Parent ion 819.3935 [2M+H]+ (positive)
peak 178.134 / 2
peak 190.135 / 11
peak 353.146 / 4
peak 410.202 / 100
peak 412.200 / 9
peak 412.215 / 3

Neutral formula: C22H27N5OS
Top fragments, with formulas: 410.202 C22H28N5OS+; 190.135 C11H16N3+
Assigned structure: Cc1cc(C)c2c(C)c(C(=O)NCc3ccc(N4CCN(C)CC4)nc3)sc2n1
State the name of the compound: 3,4,6-trimethyl-N-{[6-(4-methylpiperazin-1-yl)pyridin-3-yl]methyl}thieno[2,3-b]pyridine-2-carboxamide
MS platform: Bruker timsTOF Pro 2
Which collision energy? 40 eV
CCS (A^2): 276.9
